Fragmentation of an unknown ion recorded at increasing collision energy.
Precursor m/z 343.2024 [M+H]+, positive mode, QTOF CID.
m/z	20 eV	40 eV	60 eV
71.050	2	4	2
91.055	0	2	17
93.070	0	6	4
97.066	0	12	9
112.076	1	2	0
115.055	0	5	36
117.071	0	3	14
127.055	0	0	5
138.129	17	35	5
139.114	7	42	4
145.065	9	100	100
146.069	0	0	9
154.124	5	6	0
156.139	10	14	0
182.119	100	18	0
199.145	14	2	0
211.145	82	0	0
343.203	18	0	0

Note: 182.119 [C10H16NO2+] is the top peak at low CE, replaced by 145.065 [C10H9O+] once the energy is high.
fragments: 211.145 C11H19N2O2+; 199.145 C10H19N2O2+; 182.119 C10H16NO2+; 156.139 C9H18NO+; 145.065 C10H9O+; 139.114 C9H15O+; 138.129 C9H16N+; 117.071 C9H9+
formula: C20H26N2O3
name: 3,3-dimethyl-N-[(2-methyl-1-benzofuran-3-yl)methyl]-2-(oxolan-2-yl)azetidine-1-carboxamide
smiles: Cc1oc2ccccc2c1CNC(=O)N1CC(C)(C)C1C1CCCO1
